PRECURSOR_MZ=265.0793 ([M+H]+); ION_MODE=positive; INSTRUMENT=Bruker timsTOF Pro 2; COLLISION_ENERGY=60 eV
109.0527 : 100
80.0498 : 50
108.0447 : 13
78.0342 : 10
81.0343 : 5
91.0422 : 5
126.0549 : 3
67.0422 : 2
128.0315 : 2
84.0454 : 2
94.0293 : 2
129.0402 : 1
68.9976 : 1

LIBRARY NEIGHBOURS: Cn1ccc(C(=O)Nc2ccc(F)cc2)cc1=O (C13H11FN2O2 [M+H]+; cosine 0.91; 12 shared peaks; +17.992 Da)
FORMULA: C13H10F2N2O2
FRAGMENTS: 109.0527 C6H7NO+; 108.0447 C6H6NO+; 80.0498 C5H6N+
GROUPS: amide, benzene ring, pyridine, aryl fluoride
SMILES: c1cn(C)c(=O)cc1C(=O)Nc1ccc(F)c(F)c1
